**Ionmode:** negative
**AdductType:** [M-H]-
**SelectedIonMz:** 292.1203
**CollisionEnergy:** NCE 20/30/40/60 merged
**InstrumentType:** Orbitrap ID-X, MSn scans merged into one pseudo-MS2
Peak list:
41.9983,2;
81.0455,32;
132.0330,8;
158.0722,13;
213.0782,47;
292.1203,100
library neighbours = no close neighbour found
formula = C16H15N5O
fragments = 213.0782 C11H9N4O-; 158.0722 C9H8N3-; 132.0330 C7H4N2O-; 81.0455 C4H5N2-
diagnostic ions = 41.9983 = cyanate
smiles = Cc1nccn1-c1ccc(CNC(=O)c2cccnc2)cn1
